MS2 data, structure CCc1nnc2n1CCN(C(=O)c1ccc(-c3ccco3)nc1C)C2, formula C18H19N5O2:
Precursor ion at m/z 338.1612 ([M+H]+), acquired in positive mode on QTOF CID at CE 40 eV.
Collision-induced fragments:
Intense	158.0606 [C10H8NO+] 186.0557 [C11H8NO2+]
Moderate	103.0551 130.0660 [C9H8N+] 131.0499 140.0504 [C10H6N+] 213.0670 [C12H9N2O2+] 338.1624 [C18H20N5O2+]
Faint	151.0987 [C7H11N4+] 188.0717 [C11H10NO2+]
